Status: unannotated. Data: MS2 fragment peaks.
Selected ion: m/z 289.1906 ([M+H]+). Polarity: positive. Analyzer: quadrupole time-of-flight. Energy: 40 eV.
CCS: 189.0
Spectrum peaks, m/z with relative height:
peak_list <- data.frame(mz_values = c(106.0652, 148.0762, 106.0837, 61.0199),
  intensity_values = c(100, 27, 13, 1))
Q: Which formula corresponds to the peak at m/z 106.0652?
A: C7H8N+
Q: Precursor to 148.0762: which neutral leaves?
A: C8H15NO
Q: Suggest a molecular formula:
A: C17H24N2O2
Q: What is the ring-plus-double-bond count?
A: 7
Q: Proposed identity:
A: N-[3-({8-oxa-2-azaspiro[4.5]decan-2-yl}methyl)phenyl]acetamide
Q: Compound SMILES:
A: CC(=O)Nc1cccc(CN2CCC3(CCOCC3)C2)c1
